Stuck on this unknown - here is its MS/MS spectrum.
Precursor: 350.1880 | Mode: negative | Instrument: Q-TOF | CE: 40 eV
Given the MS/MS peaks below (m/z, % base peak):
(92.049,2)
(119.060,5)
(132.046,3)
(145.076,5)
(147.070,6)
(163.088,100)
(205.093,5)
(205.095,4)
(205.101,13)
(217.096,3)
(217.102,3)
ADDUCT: [M-H]-
NEUTRAL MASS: 351.1947
FORMULA: C21H25N3O2
RDBE: 11
SMILES: CC(=O)Nc1cccc(CNC(=O)C2CCCN2Cc2ccccc2)c1
NAME: 1-benzyl-N-[(3-acetamidophenyl)methyl]pyrrolidine-2-carboxamide
